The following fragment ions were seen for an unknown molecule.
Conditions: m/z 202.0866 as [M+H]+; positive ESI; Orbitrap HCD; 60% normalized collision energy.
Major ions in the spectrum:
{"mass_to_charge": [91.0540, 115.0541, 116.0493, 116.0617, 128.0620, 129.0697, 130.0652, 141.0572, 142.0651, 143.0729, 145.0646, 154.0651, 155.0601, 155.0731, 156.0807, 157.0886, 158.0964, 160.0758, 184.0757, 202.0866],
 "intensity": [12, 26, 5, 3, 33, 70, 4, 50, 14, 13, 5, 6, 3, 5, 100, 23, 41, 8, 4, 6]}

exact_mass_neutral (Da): 201.0790
Write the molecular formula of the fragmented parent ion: C12H12NO2+
What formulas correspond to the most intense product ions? 160.0758 C10H10NO+, 158.0964 C11H12N+, 157.0886 C11H11N+, 156.0807 C11H10N+, 154.0651 C11H8N+, 143.0729 C10H9N+, 142.0651 C10H8N+, 141.0572 C10H7N+
Write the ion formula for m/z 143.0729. C10H9N+
Losses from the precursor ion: CO2 (carbon dioxide) to 158.0964; CH2O2 (formic acid (or H2O + CO)) to 156.0807
Q: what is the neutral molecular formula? C12H11NO2
RDBE: 8
Can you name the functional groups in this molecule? carboxylic acid; benzene ring; pyridine
Canonical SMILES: Cc1ccc2cc(C(=O)O)c(C)nc2c1
